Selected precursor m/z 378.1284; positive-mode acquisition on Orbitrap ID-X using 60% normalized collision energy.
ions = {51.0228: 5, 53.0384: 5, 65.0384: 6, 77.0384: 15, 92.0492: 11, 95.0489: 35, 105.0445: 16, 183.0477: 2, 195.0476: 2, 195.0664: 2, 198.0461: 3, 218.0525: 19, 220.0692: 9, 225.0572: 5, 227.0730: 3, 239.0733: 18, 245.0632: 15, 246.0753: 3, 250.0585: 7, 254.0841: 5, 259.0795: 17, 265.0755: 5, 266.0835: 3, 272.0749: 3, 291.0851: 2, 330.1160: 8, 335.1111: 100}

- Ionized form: [M+H]+
- What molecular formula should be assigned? C16H14F3N7O
- Structurally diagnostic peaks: 77.0384 = phenyl
- Output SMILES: FC(F)(F)c1nc(N2CCOCC2)ncc1-c1nnnn1-c1ccccc1
